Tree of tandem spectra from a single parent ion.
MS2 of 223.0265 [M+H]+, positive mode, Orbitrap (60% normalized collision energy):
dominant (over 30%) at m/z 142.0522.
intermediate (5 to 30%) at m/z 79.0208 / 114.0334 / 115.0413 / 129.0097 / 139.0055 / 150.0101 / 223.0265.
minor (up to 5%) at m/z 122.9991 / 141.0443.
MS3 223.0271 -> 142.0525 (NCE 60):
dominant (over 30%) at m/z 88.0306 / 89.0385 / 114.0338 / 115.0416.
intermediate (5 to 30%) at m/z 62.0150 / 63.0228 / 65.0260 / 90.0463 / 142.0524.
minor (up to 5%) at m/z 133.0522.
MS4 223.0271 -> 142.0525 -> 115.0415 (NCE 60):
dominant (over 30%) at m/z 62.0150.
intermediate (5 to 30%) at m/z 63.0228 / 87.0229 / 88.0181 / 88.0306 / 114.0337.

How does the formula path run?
C10H8ClN2O2+ -(CH2ClO2)-> C9H6N2+ -(CHN)-> C8H5N+
formula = C10H7ClN2O2
smiles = O=C(O)c1ccn(-c2cccc(Cl)c2)n1
